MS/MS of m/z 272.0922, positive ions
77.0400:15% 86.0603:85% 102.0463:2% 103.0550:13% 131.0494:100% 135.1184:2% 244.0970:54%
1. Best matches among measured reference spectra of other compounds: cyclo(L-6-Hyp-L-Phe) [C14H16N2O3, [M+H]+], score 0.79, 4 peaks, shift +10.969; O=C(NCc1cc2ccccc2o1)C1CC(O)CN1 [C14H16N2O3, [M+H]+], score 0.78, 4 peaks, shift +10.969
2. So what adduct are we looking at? [M+H-NH3]+
3. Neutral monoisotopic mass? 288.1110
4. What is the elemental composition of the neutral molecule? C15H16N2O4
5. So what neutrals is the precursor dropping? CO (carbon monoxide) to 244.0970
6. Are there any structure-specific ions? 77.0400 = phenyl
7. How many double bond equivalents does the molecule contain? 9
8. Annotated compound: 4-[2-(1-benzofuran-3-yl)acetyl]morpholine-3-carboxamide
9. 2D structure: NC(=O)C1COCCN1C(=O)Cc1coc2ccccc12
10. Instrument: Bruker timsTOF Pro 2
11. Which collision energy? stepped 20/40/60 eV
12. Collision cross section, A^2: 154.4
